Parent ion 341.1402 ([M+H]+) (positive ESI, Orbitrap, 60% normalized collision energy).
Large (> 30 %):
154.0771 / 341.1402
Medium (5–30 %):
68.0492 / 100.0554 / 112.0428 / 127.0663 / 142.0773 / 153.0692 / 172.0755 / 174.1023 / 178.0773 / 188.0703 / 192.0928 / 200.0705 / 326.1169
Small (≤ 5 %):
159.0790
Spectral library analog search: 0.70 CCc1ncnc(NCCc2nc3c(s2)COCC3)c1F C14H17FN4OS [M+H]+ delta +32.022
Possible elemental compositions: C21H16N4O (+1.5 ppm), C18H17FN4O2 (-1.9 ppm), C11H14F2N10O (+2.7 ppm); 31 CHNOPSFCl formulas within 5 ppm
What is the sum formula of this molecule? C18H17FN4O2
List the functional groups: imide, benzene ring, pyrrolidine, pyrimidine, aryl fluoride
Best-matching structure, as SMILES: CCc1ncnc(N2CC3C(=O)N(c4ccccc4)C(=O)C3C2)c1F
